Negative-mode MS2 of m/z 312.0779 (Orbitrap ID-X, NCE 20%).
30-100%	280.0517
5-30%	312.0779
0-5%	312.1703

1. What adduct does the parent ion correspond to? [M-H]-
2. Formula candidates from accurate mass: C11H12F5N3O2 (+0.7 ppm), C16H12FN3O3 (-3.5 ppm), C9H17FN3O6P (+4.1 ppm); 26 CHNOPSFCl formulas within 5 ppm
3. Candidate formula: C16H12FN3O3
4. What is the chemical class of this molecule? Benzene and substituted derivatives / Benzophenones
5. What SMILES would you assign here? COC(=O)Nc1nc2ccc(C(=O)c3ccc(F)cc3)cc2[nH]1
6. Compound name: Flubendazole
